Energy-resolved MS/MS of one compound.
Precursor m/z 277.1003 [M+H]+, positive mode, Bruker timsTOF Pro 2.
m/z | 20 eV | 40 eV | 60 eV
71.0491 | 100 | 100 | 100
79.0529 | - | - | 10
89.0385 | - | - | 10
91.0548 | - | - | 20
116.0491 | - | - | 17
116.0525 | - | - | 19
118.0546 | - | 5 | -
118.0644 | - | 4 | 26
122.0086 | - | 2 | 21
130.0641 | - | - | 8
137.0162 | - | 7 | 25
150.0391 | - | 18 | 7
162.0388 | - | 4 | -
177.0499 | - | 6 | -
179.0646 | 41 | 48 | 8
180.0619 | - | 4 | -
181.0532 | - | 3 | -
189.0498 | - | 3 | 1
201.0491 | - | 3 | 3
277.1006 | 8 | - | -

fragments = 179.0646 C9H11N2S+, 150.0391 C8H8NS+, 137.0162 C6H5N2S+, 71.0491 C4H7O+
formula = C14H16N2O2S
smiles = c1(NC(=O)C2CCCO2)sc2c(c1C#N)CCCC2
name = N-(3-cyano-4,5,6,7-tetrahydro-1-benzothiophen-2-yl)oxolane-2-carboxamide
